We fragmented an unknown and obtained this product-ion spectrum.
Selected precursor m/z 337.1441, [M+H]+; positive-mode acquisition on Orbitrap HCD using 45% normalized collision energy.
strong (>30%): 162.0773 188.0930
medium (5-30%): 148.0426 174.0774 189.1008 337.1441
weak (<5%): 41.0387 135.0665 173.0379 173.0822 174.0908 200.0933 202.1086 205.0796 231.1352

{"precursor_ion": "C14H21N6O2S+", "fragments": "189.1008 C9H11N5+, 188.0930 C9H10N5+, 174.0774 C8H8N5+, 162.0773 C7H8N5+, 148.0426 C5H10NO2S+", "formula": "C14H20N6O2S", "rdbe": "8", "groups": "sulfonamide, imidazole, pyrimidine", "smiles": "CN(CC1CN(c2ncnc3ncn(C)c23)C1)S(=O)(=O)C1CC1"}
